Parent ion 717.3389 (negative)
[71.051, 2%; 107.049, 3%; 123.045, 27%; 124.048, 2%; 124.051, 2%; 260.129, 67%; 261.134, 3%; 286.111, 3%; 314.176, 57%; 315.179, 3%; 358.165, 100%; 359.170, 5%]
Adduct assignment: [2M-H]-
What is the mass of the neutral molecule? 359.1733
What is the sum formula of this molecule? C20H25NO5
Functional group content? carboxylic acid; amide; methoxy; benzene ring; pyrrolidine
Q: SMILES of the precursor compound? COc1ccc(C(=O)N2CC(C(=O)O)C(C3CC3)C2)c(OCC2CC2)c1
MS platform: Bruker timsTOF Pro 2
Which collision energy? 60 eV
CCS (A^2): 256.1
